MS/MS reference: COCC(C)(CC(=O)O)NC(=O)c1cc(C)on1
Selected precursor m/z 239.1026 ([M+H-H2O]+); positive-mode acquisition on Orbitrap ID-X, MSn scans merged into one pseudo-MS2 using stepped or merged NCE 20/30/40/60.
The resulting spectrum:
         m/z            I        label
======================================
     43.0177         0.03       C2H3O+
     45.0335         0.10       C2H5O+
     53.0385         0.38        C4H5+
     55.0541         0.13        C4H7+
     71.0490         0.08       C4H7O+
     81.0333         0.30       C5H5O+
     85.0646         0.15       C5H9O+
     96.0440         0.04      C5H6NO+
     99.0437         0.06      C5H7O2+
    113.0595         1.00      C6H9O2+
    128.0338         0.04     C5H6NO3+
    137.0708         0.02     C7H9N2O+
    165.0657         0.05    C8H9N2O2+
    179.0815         0.03   C9H11N2O2+
    239.1031         0.15  C11H15N2O4+
